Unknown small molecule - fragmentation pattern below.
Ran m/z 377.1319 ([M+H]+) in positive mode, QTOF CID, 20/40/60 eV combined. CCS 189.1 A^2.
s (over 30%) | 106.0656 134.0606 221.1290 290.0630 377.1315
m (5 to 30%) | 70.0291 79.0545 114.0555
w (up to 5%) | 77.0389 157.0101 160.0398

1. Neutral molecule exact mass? 376.1235
2. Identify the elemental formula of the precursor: C19H19F2N2O4+
3. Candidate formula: C19H18F2N2O4
4. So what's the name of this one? 2,4-difluoro-6-hydroxy-N-[2-methyl-3-(morpholine-4-carbonyl)phenyl]benzamide
5. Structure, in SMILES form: Cc1c(NC(=O)c2c(O)cc(F)cc2F)cccc1C(=O)N1CCOCC1
